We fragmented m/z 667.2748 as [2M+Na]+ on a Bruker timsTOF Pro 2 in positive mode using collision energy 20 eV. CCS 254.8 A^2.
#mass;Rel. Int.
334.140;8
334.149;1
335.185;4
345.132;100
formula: C18H18N4O2
